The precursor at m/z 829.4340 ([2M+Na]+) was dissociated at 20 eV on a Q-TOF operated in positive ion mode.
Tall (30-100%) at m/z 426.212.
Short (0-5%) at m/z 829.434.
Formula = C20H29N5O4
Rdbe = 9
